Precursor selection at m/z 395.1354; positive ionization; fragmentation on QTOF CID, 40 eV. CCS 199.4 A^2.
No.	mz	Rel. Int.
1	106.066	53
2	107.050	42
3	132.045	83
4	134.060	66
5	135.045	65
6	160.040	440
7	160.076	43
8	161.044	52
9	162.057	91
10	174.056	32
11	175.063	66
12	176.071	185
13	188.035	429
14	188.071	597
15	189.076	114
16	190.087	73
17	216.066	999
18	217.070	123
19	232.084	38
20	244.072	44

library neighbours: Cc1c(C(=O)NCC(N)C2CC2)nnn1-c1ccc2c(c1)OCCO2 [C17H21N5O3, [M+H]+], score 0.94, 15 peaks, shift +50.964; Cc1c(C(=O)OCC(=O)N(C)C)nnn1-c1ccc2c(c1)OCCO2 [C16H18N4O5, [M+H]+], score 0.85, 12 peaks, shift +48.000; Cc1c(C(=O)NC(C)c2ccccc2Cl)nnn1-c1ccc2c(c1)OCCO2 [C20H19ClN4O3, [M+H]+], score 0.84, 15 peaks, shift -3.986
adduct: [M+H]+
candidate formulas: C20H18N4O5 (+1.0 ppm), C14H20F2N4O7 (-4.8 ppm), C12H23ClN8O3S (-5.4 ppm); 160 CHNOPSFCl formulas within 10 ppm
formula: C20H18N4O5
smiles: Cc1c(C(=O)NC(C(=O)O)c2ccccc2)nnn1-c1ccc2c(c1)OCCO2
